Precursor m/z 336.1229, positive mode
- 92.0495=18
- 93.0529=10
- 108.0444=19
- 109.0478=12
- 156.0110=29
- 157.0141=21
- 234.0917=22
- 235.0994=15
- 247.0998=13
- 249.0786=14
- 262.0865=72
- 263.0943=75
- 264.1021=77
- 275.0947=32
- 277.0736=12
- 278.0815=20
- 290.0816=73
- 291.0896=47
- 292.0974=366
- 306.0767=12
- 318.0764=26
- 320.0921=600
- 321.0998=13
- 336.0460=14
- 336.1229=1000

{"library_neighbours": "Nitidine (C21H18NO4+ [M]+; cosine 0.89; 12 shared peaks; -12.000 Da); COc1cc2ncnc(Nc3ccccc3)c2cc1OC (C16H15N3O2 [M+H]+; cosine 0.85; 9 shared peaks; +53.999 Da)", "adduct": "[M]+", "formula": "C20H18NO4+", "fragments": "320.0921 C19H14NO4+; 292.0974 C18H14NO3+; 291.0896 C18H13NO3+; 290.0816 C18H12NO3+; 275.0947 C18H13NO2+; 264.1021 C17H14NO2+; 263.0943 C17H13NO2+; 262.0865 C17H12NO2+", "np_class": "Alkaloids > Tyrosine alkaloids > Protoberberine alkaloids", "groups": "methoxy, benzene ring, pyridine", "name": "Epiberberine", "smiles": "c1cc2c(c3c[n+]4c(cc13)-c1cc(OC)c(OC)cc1CC4)OCO2", "instrument": "Orbitrap ID-X", "collision_energy": "NCE 20/60 merged"}
